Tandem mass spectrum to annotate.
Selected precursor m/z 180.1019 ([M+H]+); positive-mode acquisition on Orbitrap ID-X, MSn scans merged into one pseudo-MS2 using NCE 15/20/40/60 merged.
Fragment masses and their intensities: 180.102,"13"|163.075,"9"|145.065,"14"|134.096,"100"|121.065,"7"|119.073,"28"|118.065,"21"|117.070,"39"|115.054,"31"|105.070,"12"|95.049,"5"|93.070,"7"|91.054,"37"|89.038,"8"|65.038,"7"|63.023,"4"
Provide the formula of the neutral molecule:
C10H13NO2
Which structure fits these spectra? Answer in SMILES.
Cc1ccccc1CC(N)C(=O)O
